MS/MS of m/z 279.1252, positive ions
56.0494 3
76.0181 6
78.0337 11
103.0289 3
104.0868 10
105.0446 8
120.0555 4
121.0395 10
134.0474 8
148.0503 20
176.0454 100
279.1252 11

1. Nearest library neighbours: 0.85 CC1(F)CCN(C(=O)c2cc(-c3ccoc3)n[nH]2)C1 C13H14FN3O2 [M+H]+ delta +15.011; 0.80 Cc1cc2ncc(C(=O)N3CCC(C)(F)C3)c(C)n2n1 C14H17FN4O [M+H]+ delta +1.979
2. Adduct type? [M+H]+
3. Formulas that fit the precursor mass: C13H15FN4O2 (+0.1 ppm), C12H22O5S (-3.1 ppm), C8H18F4N4S (-3.3 ppm); 12 CHNOPSFCl formulas within 5 ppm
4. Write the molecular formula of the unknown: C13H15FN4O2
5. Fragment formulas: 176.0454 C8H6N3O2+, 148.0503 C7H6N3O+, 121.0395 C6H5N2O+, 104.0868 C5H11FN+, 78.0337 C5H4N+
6. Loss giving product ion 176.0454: C5H10FN
7. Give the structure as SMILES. C1(F)CCCN(C(=O)Nc2cnc3c(c2)CNC3=O)C1
8. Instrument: Orbitrap ID-X, MSn scans merged into one pseudo-MS2
9. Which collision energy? merged NCE 20/30/40/60
